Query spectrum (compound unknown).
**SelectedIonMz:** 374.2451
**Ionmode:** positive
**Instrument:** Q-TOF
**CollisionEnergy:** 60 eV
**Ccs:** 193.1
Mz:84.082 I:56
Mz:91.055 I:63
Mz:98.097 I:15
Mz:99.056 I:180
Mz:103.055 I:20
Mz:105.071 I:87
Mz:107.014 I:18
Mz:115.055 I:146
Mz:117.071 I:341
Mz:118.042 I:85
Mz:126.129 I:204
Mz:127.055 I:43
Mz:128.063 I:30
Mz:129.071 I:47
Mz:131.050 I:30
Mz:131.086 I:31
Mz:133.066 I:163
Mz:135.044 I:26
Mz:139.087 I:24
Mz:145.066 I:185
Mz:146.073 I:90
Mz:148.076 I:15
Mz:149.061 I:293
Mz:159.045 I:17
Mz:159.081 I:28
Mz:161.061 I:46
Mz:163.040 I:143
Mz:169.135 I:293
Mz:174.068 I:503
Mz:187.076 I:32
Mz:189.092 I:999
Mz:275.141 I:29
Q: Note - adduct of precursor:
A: [M+H]+
Q: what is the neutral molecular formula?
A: C21H31N3O3
Q: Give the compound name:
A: 2-(2,3-dihydro-1,4-benzodioxin-5-yl)-N-[2-(4-methylpiperidin-1-yl)ethyl]pyrrolidine-1-carboxamide
Q: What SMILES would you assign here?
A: CC1CCN(CCNC(=O)N2CCCC2c2cccc3c2OCCO3)CC1
